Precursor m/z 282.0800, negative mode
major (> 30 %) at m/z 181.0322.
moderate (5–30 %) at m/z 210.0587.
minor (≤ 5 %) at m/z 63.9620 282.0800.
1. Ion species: [M-H]-
2. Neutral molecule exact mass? 283.0878
3. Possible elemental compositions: C8H18ClN5O2S (+1.1 ppm), C7H18N5O3PS (+1.7 ppm), C13H17NO4S (-2.0 ppm), C12H15FN3O2P (-4.6 ppm); 11 CHNOPSFCl formulas within 5 ppm
4. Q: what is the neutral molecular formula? C13H17NO4S
5. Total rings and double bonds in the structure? 6
6. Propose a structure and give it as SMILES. CC(C(=O)O)N(C)S(=O)(=O)c1ccc2c(c1)CCC2
7. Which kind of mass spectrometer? Orbitrap ID-X
8. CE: NCE 30%
